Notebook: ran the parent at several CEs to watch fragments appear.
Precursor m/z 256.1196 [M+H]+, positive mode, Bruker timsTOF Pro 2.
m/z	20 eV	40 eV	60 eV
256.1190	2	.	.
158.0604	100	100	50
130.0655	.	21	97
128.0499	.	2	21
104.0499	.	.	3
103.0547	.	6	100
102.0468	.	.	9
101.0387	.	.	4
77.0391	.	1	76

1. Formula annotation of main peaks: 158.0604 C10H8NO+; 130.0655 C9H8N+; 128.0499 C9H6N+; 77.0391 C6H5+
2. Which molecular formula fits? C13H13N5O
3. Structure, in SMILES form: Cn1cnnc1NC(=O)c1cn(C)c2ccccc12
